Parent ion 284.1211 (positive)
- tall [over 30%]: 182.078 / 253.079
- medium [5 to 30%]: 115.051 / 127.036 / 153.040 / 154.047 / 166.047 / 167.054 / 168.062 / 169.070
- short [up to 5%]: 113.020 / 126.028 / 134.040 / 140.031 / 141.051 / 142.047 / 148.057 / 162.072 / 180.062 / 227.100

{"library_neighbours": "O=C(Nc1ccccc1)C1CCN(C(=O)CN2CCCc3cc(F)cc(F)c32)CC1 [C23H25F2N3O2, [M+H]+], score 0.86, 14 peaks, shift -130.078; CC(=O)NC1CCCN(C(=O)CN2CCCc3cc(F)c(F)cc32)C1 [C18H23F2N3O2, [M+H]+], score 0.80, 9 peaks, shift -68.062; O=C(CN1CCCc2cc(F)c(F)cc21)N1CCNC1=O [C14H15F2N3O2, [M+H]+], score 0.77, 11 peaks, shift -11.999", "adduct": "[M+H]+", "neutral_mass": "283.1132", "formula": "C13H15F2N3O2", "precursor_ion": "C13H16F2N3O2+", "fragments": "253.079 C12H11F2N2O2+, 182.078 C10H10F2N+, 154.047 C8H6F2N+", "smiles": "CNC(=O)NC(=O)CN1CCCc2cc(F)c(F)cc21", "instrument": "Bruker timsTOF Pro 2", "collision_energy": "stepped 20/40/60 eV", "ccs": "160.6"}
